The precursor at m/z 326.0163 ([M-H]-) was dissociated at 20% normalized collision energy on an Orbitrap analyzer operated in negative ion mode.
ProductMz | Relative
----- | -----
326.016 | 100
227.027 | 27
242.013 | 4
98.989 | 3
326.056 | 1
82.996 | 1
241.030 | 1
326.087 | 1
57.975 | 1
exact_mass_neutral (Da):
327.0249
Which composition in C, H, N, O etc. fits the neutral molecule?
C14H9N5OS2
Fragment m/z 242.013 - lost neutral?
C4H4S
Anyone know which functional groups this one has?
amide, benzene ring, thiophene
Structure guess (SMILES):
O=C(Nc1ccc(-c2nn3cnnc3s2)cc1)c1cccs1
